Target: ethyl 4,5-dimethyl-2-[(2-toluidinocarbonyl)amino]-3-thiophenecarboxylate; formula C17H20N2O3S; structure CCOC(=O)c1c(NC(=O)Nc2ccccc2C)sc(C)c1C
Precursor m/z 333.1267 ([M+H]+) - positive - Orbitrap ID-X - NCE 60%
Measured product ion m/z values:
Large, over 30%:
126.0372 [C6H8NS+],154.0321 [C7H8NOS+]
Medium, 5 to 30%:
99.0262,180.0116 [C8H6NO2S+]
Small, up to 5%:
65.0385,91.0542 [C7H7+],92.0494 [C6H6N+],93.0573 [C6H7N+],108.0808 [C7H10N+],127.0212 [C6H7OS+],171.0555
